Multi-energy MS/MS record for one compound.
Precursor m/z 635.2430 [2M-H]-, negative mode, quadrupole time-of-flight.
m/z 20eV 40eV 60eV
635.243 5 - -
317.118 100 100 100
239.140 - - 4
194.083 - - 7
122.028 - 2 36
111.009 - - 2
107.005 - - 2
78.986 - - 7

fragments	317.118 C13H21N2O5S-; 122.028 C3H8NO2S-
formula	C13H22N2O5S
smiles	CCN(C1CCN(C(=O)C2CC2C(=O)O)CC1)S(C)(=O)=O
